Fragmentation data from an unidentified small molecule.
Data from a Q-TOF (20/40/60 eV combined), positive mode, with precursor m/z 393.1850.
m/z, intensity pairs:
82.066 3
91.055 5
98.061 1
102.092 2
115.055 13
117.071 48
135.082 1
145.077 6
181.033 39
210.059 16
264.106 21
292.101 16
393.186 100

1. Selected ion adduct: [M+H]+
2. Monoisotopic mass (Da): 392.1770
3. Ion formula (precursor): C20H29N2O4S+
4. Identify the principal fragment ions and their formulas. 292.101 C15H18NO3S+; 264.106 C14H18NO2S+; 210.059 C10H12NO2S+; 181.033 C9H9O2S+; 117.071 C9H9+; 115.055 C9H7+; 91.055 C7H7+; 82.066 C5H8N+
5. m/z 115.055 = C9H7+
6. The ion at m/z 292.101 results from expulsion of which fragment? C5H11NO
7. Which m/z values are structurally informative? 91.055 = benzyl/tropylium
8. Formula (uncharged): C20H28N2O4S
9. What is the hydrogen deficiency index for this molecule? 8
10. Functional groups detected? amide, sulfonamide, benzene ring, piperidine
11. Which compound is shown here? 1-(2,3-dihydro-1H-indene-5-sulfonyl)-N-[(oxolan-3-yl)methyl]piperidine-4-carboxamide
12. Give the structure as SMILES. O=C(NCC1CCOC1)C1CCN(S(=O)(=O)c2ccc3c(c2)CCC3)CC1
